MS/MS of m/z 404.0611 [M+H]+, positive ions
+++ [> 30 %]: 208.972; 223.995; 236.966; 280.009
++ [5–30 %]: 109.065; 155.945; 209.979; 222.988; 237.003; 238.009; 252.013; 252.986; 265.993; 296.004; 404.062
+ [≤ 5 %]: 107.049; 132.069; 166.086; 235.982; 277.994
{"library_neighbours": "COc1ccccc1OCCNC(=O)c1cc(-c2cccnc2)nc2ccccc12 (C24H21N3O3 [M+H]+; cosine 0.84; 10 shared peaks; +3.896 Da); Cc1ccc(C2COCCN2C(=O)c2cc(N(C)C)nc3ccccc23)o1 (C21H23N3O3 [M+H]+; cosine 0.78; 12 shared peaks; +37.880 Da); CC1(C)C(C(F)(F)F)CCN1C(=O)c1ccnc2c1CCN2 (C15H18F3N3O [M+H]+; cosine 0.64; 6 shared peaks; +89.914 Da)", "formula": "C18H18BrN3O3", "smiles": "Cc1ccc(C2COCCN2C(=O)c2c(C)nc3ccc(Br)cn23)o1", "instrument": "Bruker timsTOF Pro 2", "collision_energy": "40 eV", "ccs": "181.1"}
